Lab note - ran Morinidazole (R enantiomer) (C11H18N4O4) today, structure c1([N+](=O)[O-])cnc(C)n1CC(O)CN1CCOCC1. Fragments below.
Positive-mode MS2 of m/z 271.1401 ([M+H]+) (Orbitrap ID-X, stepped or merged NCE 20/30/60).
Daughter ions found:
{"data": [[56.049, 5.8], [70.065, 7.5], [72.081, 3.1], [98.060, 3.2], [100.075, 100.0], [126.091, 2.5], [142.086, 2.3], [144.102, 39.3], [271.140, 13.9]]}
